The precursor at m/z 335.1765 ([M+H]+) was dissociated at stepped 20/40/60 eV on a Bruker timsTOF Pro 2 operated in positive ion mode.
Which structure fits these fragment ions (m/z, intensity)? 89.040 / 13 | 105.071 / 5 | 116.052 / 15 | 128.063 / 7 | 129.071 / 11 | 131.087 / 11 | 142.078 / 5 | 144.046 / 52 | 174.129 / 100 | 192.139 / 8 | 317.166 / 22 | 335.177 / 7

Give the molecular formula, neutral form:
C21H22N2O2
Predicted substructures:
amide, alcohol, benzene ring, indole, piperidine
Best-matching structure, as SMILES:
c1ccc(CO)c(C2CCN(C(=O)c3cc4ccccc4[nH]3)CC2)c1
